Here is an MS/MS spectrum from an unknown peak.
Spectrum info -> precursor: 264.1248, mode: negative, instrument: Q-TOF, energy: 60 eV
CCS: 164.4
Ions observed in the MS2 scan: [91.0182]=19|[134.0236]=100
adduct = [M-H]-
formula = C14H19NO4
smiles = CCOC(=O)COc1cccc(NC(=O)C(C)C)c1
name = ethyl 2-[3-(2-methylpropanamido)phenoxy]acetate
